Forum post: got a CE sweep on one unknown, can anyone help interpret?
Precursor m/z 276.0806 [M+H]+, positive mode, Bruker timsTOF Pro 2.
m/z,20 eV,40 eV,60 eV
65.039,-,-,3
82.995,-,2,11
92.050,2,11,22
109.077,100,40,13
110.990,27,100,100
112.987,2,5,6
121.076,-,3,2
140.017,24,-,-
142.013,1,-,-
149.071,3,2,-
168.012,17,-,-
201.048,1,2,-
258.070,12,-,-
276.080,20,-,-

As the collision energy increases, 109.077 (C6H9N2+) gives way to 110.990 (C5H3OS+) as the dominant ion.
Propose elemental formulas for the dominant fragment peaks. 258.070 C13H12N3OS+, 168.012 C7H6NO2S+, 140.017 C6H6NOS+, 110.990 C5H3OS+, 109.077 C6H9N2+, 92.050 C6H6N+, 82.995 C4H3S+
Formula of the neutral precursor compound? C13H13N3O2S
Putative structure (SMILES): Cc1ccnc(NC(=O)CNC(=O)c2cccs2)c1
